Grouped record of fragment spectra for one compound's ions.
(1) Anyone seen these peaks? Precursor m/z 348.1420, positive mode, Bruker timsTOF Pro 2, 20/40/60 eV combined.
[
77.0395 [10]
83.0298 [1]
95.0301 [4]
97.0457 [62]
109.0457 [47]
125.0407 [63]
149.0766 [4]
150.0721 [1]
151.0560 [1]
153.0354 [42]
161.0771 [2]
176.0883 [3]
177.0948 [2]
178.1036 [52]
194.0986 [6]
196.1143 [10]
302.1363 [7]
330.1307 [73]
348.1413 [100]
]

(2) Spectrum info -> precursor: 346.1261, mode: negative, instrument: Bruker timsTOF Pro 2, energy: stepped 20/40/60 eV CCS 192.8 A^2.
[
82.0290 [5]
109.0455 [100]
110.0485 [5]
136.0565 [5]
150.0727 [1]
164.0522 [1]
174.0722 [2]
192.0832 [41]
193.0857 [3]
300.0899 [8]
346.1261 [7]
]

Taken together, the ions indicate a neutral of 347.1347 from 348.1420 as [M+H]+; 347.1334 from 346.1261 as [M-H]-.
- Which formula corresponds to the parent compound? C19H19F2NO3
- Annotated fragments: from the [M-H]- precursor, 192.0832 C11H11FNO-, 136.0565 C8H7FN-, 109.0455 C7H6F-, 82.0290 C4H4NO-
- Top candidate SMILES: O=C(O)C(c1ccc(F)cc1)N1CCC(O)(Cc2ccc(F)cc2)C1
